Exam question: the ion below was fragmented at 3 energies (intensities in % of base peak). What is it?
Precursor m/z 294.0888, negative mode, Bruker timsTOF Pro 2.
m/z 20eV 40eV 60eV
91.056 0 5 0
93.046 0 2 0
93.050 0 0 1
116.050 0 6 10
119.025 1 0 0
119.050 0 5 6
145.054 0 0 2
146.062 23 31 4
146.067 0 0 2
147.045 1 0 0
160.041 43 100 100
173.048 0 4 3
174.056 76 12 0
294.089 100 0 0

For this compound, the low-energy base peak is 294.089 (C16H12N3O3-) and the high-energy base peak is 160.041 (C9H6NO2-).
Ion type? [M-H]-. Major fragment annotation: 174.056 C10H8NO2-, 160.041 C9H6NO2-, 146.062 C9H8NO-. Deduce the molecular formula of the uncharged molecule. C16H13N3O3. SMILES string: Cc1ccc2c(c1)C(=O)N(CC(=O)Nc1cccnc1)C2=O.
